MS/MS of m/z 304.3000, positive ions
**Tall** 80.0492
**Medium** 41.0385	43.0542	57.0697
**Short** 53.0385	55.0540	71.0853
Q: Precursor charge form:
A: [M]+
Q: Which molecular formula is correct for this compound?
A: C21H38N+
Q: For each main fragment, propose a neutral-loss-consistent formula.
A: 80.0492 C5H6N+; 57.0697 C4H9+; 43.0542 C3H7+
Q: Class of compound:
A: Organoheterocyclic compounds > Pyridines and derivatives > Pyridinium derivatives
Q: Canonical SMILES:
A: CCCCCCCCCCCCCCCC[n+]1ccccc1
Q: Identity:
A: Cetylpyridinium
Q: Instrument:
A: Orbitrap ID-X
Q: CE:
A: NCE 60
